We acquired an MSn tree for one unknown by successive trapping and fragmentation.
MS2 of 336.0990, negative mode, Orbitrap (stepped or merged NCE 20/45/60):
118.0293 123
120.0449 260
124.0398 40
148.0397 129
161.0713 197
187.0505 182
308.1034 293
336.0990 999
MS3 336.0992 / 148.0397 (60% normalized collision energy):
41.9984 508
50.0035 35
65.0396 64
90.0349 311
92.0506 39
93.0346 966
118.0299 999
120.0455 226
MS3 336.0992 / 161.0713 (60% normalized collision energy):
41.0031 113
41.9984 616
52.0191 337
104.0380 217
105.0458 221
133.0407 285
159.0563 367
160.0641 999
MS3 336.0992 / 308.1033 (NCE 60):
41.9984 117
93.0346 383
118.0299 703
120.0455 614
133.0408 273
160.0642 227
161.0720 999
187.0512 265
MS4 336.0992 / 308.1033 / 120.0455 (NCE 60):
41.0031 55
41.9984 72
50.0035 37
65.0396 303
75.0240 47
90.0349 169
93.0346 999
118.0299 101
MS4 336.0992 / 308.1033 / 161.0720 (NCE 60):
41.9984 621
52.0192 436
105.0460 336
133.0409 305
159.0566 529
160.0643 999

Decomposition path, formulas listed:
C18H14N3O4-, minus C10H8N2O2 gives C8H6NO2-
C18H14N3O4-, minus C9H5NO3 gives C9H9N2O-
C18H14N3O4-, minus CO gives C17H14N3O3-, minus C10H8N2O2 gives C7H6NO-
C18H14N3O4-, minus CO gives C17H14N3O3-, minus C8H5NO2 gives C9H9N2O-
ADDUCT	[M-H]-
FORMULA	C18H15N3O4
SMILES	O=C1CCc2cc(NC(=O)c3ccc4c(c3)OCC(=O)N4)ccc2N1
